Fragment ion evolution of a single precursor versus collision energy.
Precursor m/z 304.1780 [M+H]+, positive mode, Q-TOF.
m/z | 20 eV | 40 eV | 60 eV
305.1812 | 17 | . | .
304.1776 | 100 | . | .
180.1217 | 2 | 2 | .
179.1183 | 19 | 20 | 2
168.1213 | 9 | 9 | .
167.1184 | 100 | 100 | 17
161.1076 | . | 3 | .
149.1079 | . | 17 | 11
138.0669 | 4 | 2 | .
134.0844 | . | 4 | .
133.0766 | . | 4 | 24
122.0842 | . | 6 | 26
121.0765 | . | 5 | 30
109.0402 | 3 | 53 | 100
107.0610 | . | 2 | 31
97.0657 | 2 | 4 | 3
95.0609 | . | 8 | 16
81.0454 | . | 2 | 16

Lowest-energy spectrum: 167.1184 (C9H15N2O+) on top. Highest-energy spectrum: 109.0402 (C5H5N2O+) on top.
- What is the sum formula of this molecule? C15H21N5O2
- Chemical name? 2-methyl-N-{[(2R,3S)-2-(1-methyl-1H-imidazol-2-yl)oxan-3-yl]methyl}-1H-imidazole-4-carboxamide
- Identify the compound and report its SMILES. Cc1nc(C(=O)NCC2CCCOC2c2nccn2C)c[nH]1
